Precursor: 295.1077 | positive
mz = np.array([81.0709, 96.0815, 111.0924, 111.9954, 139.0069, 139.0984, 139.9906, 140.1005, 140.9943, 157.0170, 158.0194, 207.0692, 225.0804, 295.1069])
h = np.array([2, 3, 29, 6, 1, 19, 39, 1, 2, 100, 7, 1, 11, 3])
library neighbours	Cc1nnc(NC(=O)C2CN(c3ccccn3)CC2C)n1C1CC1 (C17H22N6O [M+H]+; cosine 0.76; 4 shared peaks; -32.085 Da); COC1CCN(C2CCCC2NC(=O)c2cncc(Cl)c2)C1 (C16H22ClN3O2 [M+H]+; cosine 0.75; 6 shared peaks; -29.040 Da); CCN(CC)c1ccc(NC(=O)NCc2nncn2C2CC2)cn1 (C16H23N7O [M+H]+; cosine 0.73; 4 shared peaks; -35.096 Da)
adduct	[M+H]+
formula	C12H15ClN6O
groups	amide, pyridine, aryl chloride
smiles	CCC(CC)(NC(=O)c1ccc(Cl)cn1)c1nnn[nH]1
instrument	Bruker timsTOF Pro 2
collision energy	20 eV
